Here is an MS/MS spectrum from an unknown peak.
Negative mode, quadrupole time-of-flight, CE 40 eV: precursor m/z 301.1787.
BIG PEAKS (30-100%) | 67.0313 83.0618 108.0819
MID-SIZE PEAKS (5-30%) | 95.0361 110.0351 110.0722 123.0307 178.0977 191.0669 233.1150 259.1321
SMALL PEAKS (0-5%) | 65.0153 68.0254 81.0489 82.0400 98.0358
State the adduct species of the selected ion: [M-H]-
Calc. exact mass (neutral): 302.1855
Can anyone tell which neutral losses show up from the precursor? C3H6 (propene) to 259.1321
Which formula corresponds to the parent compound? C15H22N6O
Unsaturation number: 8
Substructure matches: amide, pyrazole
Inferred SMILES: CC(C)n1ncnc1CNC(=O)c1ccnn1C1CCCC1
So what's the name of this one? 1-cyclopentyl-N-{[1-(propan-2-yl)-1H-1,2,4-triazol-5-yl]methyl}-1H-pyrazole-5-carboxamide
